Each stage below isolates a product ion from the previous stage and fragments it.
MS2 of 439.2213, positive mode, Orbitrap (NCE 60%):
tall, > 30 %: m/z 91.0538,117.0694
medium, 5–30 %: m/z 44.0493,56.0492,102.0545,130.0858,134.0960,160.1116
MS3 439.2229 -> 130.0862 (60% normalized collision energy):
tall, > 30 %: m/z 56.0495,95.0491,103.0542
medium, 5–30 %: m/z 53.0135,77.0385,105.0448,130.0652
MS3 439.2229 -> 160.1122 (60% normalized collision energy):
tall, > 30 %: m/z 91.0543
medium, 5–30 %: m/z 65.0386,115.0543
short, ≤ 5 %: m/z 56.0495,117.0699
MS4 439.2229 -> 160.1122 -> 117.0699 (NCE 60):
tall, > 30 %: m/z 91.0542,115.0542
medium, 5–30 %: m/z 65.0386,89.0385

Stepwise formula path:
C25H31N2O5+ -(C19H19NO3)-> C6H12NO2+
C25H31N2O5+ -(C14H17NO5)-> C11H14N+ -(C2H5N)-> C9H9+
Q: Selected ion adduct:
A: [M+H]+
Q: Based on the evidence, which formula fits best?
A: C25H30N2O5
Q: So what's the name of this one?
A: quinapril
Q: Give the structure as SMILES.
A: CCOC(=O)C(CCc1ccccc1)NC(C)C(=O)N1Cc2ccccc2CC1C(=O)O
